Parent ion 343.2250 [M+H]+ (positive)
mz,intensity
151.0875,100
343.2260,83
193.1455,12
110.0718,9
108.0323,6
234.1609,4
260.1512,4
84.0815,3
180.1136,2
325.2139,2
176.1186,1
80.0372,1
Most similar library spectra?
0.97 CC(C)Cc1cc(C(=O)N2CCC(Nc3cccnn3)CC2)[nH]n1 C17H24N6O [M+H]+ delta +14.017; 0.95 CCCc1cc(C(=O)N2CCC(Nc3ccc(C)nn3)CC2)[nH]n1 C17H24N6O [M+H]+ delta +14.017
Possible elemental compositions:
C17H30F4O2 (-1.4 ppm), C18H26N6O (+2.7 ppm), C10H30N8O3S (+4.6 ppm), C13H26F4N6 (+6.5 ppm); 25 CHNOPSFCl formulas within 10 ppm
Neutral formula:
C18H26N6O
Key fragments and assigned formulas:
234.1609 C13H20N3O+, 193.1455 C10H17N4+, 151.0875 C8H11N2O+, 110.0718 C5H8N3+
Can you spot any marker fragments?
84.0815 = tetrahydropyridinium (piperidine type)
Which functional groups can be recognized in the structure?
amide; piperidine; pyrazole
Q: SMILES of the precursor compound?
Cc1ccc(NC2CCN(C(=O)c3cc(CC(C)C)n[nH]3)CC2)nn1
Instrument:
Bruker timsTOF Pro 2
Energy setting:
20/40/60 eV combined
Collision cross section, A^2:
184.8
